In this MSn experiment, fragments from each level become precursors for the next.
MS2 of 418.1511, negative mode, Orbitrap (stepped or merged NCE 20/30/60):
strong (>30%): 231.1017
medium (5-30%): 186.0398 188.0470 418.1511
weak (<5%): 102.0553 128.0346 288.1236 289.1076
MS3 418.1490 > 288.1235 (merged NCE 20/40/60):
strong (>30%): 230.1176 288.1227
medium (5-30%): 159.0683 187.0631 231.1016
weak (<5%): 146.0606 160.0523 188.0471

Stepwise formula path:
C21H24NO8- -(C5H6O4)-> C16H18NO4-
adduct	[M-H]-
formula	C21H25NO8
smiles	c1c(CCCC)c2ccc(OCC(=O)NC(CCC(=O)O)C(=O)O)c(C)c2oc1=O
name	EiM07-16978
